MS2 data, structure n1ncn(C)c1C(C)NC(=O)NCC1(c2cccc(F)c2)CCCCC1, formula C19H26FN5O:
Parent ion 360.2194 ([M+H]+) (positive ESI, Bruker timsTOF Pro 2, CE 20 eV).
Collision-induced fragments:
# big peaks (>30%)
127.0988,153.0780,360.2199
# mid-size peaks (5-30%)
84.0560,208.1502
# small peaks (<5%)
110.0723
CCS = 182.6
